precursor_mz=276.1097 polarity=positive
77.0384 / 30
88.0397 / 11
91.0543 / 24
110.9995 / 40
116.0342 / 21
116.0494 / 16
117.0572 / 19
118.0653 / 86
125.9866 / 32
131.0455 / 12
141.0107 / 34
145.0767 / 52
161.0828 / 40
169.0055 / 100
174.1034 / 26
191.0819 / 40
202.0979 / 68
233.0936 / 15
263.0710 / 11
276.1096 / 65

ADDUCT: [M+H]+
FORMULA: C12H13N5O3
DIAGNOSTIC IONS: 77.0384 = phenyl
GROUPS: carboxylic acid; amide; benzene ring
SMILES: Cc1ccccc1-c1nnn(CC(=O)NCC(=O)O)n1
INSTRUMENT: Bruker timsTOF Pro 2
COLLISION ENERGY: 20/40/60 eV combined
CCS: 166.4
